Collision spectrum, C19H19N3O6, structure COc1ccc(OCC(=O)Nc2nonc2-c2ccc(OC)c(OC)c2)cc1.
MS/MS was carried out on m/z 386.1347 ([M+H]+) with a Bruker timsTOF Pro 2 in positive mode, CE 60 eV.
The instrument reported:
big peaks: m/z 77.039	92.026	109.029	123.045	137.060	163.076	165.055
CCS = 190.0
